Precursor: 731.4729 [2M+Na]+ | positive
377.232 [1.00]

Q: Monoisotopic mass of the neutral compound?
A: 354.2420
Q: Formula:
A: C21H30N4O
Q: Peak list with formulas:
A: 377.232 C21H30N4NaO+
Q: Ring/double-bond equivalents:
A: 9
Q: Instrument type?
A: Bruker timsTOF Pro 2
Q: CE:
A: 20/40/60 eV combined
Q: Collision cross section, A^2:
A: 291.2
